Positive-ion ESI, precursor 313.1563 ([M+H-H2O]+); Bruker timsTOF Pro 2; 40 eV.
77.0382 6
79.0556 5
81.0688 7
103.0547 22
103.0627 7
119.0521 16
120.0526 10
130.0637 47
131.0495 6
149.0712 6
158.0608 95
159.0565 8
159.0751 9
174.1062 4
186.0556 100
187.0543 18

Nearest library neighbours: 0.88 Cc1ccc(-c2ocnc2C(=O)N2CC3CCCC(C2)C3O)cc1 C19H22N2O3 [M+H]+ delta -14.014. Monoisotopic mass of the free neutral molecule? 330.1580. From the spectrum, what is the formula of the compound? C18H22N2O4. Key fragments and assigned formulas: 186.0556 C11H8NO2+, 158.0608 C10H8NO+, 130.0637 C9H8N+. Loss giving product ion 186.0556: C7H13NO. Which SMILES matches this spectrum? Cc1ccc(-c2ocnc2C(=O)NCC(O)C2CCOCC2)cc1.
